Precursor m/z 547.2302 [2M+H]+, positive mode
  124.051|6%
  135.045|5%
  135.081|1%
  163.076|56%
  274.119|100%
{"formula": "C14H15N3O3", "precursor_ion": "C28H31N6O6+", "smiles": "Oc1cc(NCc2ccc3c(c2)OCCCO3)ncn1", "instrument": "Bruker timsTOF Pro 2", "collision_energy": "20/40/60 eV combined", "ccs": "215.9"}
